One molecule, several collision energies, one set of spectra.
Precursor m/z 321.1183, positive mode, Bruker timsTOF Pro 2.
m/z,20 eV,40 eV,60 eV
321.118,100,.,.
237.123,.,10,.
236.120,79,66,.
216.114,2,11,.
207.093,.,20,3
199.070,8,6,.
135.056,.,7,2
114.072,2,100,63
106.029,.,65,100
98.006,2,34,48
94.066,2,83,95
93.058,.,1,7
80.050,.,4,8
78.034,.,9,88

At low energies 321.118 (C15H18FN4OS+) dominates the spectrum; 106.029 (C6H4NO+) does so at high energies.
PRECURSOR_TYPE: [M+H]+
Which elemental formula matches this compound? C15H17FN4OS
Top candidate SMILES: O=C(NCC1CC(F)CN1Cc1nccs1)c1ccncc1
